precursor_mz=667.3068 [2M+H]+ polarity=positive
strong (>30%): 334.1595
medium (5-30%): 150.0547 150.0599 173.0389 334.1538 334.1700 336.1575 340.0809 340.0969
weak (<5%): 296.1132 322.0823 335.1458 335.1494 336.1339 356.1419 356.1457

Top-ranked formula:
C17H23N3O2S
Fragment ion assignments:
150.0599 C5H12NO2S+
Best-matching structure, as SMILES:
CNCC1CCN(S(=O)(=O)c2c(C)cc(C)c3cccnc23)C1
Putative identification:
({1-[(5,7-dimethylquinolin-8-yl)sulfonyl]pyrrolidin-3-yl}methyl)(methyl)amine
Which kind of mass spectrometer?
Bruker timsTOF Pro 2
Energy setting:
40 eV
